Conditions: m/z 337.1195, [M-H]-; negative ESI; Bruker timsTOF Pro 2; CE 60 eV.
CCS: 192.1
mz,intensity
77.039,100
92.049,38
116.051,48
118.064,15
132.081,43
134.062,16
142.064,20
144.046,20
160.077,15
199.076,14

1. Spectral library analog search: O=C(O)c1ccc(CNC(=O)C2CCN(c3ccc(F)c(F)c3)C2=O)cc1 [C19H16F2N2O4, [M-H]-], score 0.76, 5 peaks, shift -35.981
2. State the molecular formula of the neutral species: C19H18N2O4
3. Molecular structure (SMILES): CN(C(=O)c1cccc(C(=O)O)c1)C1CCN(c2ccccc2)C1=O
4. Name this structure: 3-[methyl(2-oxo-1-phenylpyrrolidin-3-yl)carbamoyl]benzoic acid
